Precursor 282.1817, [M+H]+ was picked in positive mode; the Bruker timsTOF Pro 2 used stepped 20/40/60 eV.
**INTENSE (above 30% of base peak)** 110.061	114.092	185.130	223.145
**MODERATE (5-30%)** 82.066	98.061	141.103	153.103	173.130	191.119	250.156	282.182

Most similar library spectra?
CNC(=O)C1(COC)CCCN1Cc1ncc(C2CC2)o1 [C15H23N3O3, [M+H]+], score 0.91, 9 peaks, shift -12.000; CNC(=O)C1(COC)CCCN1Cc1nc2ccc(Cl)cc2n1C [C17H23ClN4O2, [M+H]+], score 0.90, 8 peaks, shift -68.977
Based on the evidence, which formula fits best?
C14H23N3O3
Assigned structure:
O=C(NC)C1(COC)CCCN1Cc1nc(C)c(C)o1
Common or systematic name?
1-[(4,5-dimethyl-1,3-oxazol-2-yl)methyl]-2-(methoxymethyl)-N-methylpyrrolidine-2-carboxamide
